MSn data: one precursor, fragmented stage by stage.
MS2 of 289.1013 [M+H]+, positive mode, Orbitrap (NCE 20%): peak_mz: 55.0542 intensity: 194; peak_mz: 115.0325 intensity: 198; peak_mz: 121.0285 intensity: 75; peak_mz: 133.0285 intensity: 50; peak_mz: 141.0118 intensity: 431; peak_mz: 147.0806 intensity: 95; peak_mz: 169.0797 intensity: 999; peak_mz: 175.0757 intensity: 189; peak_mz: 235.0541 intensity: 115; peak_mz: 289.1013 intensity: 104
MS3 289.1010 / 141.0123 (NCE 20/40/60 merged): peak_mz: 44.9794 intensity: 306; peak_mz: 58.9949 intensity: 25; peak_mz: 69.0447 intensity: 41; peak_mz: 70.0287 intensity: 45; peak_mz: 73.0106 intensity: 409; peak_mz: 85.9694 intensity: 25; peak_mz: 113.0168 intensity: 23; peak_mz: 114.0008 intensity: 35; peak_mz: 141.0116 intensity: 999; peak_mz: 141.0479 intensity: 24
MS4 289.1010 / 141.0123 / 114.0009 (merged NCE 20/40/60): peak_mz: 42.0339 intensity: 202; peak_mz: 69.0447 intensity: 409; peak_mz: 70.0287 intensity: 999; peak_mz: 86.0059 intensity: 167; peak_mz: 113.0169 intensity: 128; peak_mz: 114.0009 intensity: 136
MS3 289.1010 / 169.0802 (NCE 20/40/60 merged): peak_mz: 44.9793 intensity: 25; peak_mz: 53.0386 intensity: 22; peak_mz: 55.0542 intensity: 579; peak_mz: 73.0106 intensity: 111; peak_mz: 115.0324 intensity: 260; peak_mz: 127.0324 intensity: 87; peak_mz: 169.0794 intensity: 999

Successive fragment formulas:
C15H17N2O2S+, minus C10H12O gives C5H5N2OS+, minus CHN gives C4H4NOS+
Q: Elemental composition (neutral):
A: C15H16N2O2S
Q: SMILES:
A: Cc1cnc(NC(=O)c2ccccc2OCC2CC2)s1
